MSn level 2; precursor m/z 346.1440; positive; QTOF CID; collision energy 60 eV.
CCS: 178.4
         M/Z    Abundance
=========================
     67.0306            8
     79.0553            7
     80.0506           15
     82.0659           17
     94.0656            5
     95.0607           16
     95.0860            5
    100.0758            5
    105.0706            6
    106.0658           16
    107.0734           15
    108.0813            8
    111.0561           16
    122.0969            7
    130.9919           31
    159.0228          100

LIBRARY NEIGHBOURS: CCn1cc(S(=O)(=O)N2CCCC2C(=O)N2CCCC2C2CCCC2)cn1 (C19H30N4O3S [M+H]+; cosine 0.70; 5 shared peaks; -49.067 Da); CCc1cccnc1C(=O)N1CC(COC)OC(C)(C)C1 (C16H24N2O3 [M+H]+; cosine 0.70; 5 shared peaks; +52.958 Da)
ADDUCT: [M+H]+
FORMULA: C14H23N3O5S
FRAGMENTS: 130.9919 C3H3N2O2S+; 95.0607 C5H7N2+; 82.0659 C5H8N+; 80.0506 C5H6N+; 67.0306 C3H3N2+
SMILES: CCn1cc(S(=O)(=O)N2CCC(O)(C(C)(C)C(=O)O)CC2)cn1
